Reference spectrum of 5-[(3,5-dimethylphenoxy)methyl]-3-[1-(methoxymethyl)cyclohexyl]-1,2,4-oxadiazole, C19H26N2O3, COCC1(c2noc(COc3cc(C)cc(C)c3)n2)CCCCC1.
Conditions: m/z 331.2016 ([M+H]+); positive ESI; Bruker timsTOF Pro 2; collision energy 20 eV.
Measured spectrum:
mass/charge	rel. int.
95.0859	26
125.0963	39
135.0808	21
149.1077	8
167.0819	9
167.1185	8
169.1340	69
170.1276	13
181.1338	21
195.1132	61
210.1363	13
331.2021	100
Collision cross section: 180.7
